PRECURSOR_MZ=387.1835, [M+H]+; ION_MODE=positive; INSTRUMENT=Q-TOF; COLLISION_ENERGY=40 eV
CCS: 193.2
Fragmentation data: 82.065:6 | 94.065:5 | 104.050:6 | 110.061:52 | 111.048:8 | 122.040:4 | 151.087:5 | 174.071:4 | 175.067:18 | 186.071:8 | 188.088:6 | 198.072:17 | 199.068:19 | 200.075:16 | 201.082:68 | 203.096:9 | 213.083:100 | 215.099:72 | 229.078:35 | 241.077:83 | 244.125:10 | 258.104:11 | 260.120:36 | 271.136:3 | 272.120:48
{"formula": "C20H23FN4O3", "groups": "amide; lactam; benzene ring; pyrazole; aryl fluoride", "smiles": "CN1C(=O)CC(CNC(=O)C2CCOC2)C1c1cnn(-c2ccc(F)cc2)c1"}
